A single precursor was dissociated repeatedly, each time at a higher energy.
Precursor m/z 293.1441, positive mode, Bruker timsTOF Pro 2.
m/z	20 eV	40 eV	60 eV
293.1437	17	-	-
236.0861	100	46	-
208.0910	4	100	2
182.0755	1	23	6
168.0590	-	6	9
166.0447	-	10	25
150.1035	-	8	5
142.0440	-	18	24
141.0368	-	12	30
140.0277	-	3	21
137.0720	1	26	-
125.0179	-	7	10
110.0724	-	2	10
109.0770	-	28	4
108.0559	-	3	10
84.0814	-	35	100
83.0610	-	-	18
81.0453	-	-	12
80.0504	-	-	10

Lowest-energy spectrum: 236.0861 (C11H14N3OS+) on top. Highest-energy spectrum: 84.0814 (C5H10N+) on top.
1. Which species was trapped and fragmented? [M+H]+
2. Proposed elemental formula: C14H20N4OS
3. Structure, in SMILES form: CC(Sc1nnc(C2CC2)n1C1CC1)C(=O)NC1CC1
